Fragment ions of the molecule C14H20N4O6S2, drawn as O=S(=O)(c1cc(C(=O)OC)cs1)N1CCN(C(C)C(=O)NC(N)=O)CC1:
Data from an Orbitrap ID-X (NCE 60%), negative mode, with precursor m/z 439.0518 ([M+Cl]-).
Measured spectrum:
64.970|452(HO2S-) 77.965|338(NO2S-) 141.001|1000 219.973|559
